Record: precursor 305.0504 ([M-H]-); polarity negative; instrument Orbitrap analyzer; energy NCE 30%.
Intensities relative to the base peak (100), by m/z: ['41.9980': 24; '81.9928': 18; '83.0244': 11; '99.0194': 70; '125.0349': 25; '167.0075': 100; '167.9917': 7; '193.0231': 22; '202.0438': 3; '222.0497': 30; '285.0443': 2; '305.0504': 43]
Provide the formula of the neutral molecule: C13H11FN4O2S. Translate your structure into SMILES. O=C1CNC(=O)N1C1CN(c2nc3c(F)cccc3s2)C1.
